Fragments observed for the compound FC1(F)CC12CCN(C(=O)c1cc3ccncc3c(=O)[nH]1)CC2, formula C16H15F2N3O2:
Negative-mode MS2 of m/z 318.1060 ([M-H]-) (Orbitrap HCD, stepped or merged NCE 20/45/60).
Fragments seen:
High, >30%:
145.040 [C8H5N2O-] 318.106 [C16H14F2N3O2-]
Mid, 5-30%:
250.098 [C15H12N3O-] 268.108 [C15H14N3O2-] 278.093 [C16H12N3O2-]
Low, <5%:
116.038 [C7H4N2-] 263.069 [C15H9N3O2-]
